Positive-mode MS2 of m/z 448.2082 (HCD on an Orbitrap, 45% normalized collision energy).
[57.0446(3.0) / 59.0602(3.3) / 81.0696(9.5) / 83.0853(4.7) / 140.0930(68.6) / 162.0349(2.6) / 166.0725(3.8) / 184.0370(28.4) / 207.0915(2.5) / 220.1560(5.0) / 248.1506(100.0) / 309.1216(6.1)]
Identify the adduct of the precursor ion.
[M+H]+
Which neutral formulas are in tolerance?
C20H37ClF3NS2 (+0.3 ppm), C19H33ClF3NO5 (+2.2 ppm), C21H24F3N7O (+3.3 ppm), C16H31F2N3O9 (-4.3 ppm), C34H25N (+5.0 ppm); 78 CHNOPSFCl formulas within 5 ppm
Best-fit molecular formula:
C21H24F3N7O
Propose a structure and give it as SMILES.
N(C)c1nc(C)nc(NC2CCCC(C(=O)NCc3ccc(C#N)cc3C(F)(F)F)C2)n1
